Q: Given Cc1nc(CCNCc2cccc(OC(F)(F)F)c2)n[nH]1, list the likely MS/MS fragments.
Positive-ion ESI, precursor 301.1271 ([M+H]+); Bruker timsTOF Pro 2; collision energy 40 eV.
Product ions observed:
83.030	34
98.072	108
109.045	219
125.083	35
175.037	999
CCS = 167.4
